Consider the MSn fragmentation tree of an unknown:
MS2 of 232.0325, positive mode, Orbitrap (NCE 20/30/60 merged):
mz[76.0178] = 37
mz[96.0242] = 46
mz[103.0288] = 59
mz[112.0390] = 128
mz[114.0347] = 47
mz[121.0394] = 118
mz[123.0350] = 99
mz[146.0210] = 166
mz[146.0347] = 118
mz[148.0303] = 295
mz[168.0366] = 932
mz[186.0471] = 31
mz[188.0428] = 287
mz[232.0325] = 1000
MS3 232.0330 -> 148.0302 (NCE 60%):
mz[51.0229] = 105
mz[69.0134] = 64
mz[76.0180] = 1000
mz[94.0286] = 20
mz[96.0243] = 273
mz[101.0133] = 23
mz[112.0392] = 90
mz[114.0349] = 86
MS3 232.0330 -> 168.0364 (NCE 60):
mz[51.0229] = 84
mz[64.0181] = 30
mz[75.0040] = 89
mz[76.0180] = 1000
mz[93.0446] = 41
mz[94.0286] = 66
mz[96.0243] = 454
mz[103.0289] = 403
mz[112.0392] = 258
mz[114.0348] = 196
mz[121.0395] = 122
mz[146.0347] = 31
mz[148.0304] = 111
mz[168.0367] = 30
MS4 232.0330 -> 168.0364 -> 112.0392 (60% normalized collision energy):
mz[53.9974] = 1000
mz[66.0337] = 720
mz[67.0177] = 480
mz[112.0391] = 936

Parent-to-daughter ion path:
C8H5F3N3O2+ -(CH2F2O2)-> C7H3FN3+
C8H5F3N3O2+ -(CHFO2)-> C7H4F2N3+
{"adduct": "[M+H]+", "formula": "C8H4F3N3O2", "smiles": "O=C(O)c1nnc2c(C(F)(F)F)cccn12"}
